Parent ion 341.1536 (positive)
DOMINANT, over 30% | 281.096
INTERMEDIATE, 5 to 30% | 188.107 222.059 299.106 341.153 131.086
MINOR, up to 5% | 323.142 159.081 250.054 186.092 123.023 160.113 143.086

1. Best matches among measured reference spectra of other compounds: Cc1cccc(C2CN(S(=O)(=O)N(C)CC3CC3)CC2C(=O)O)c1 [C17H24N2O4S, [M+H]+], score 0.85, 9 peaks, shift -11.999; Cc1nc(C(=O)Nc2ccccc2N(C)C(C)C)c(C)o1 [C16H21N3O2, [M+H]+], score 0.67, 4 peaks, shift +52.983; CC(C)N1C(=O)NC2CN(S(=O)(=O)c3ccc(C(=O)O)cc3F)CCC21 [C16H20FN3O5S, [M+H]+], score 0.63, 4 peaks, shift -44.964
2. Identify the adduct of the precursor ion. [M+H]+
3. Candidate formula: C16H24N2O4S
4. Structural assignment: Cc1ccc(C2CN(S(=O)(=O)N(C)C(C)C)CC2C(=O)O)cc1
5. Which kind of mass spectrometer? Bruker timsTOF Pro 2
6. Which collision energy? 20 eV
7. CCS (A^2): 177.0
